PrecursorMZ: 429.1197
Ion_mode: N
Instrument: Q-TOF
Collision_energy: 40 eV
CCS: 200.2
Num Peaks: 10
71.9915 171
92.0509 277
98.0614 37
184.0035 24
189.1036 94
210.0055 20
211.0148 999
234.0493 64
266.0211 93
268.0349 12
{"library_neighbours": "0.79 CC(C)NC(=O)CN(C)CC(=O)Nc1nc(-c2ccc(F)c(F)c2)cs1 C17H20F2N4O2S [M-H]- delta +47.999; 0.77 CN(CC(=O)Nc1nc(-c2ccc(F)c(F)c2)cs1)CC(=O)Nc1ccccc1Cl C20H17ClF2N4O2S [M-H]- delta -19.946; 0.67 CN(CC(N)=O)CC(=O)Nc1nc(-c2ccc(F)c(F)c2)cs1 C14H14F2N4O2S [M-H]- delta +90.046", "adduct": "[M-H]-", "neutral_mass": "430.1275", "formula": "C21H20F2N4O2S", "fragments": "211.0148 C9H5F2N2S-; 189.1036 C11H13N2O-; 92.0509 C6H6N-", "smiles": "CC(C)(NCC(=O)Nc1nc(-c2ccc(F)c(F)c2)cs1)C(=O)Nc1ccccc1", "name": "2-[({[4-(3,4-difluorophenyl)-1,3-thiazol-2-yl]carbamoyl}methyl)amino]-2-methyl-N-phenylpropanamide"}
